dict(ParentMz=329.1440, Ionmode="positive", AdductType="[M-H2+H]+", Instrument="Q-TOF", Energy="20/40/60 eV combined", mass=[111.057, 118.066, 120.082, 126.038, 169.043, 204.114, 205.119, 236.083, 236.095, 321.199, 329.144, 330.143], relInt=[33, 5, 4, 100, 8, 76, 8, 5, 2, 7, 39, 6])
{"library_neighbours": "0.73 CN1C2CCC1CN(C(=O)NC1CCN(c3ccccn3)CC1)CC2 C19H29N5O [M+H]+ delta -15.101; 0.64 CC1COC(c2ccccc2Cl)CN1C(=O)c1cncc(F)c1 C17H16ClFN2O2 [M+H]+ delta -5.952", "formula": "C17H22N4OS", "groups": "aniline nitrogen; urea; benzene ring; piperazine; thiazole", "smiles": "CC(CNC(=O)N1CCN(c2ccccc2)CC1)c1nccs1"}
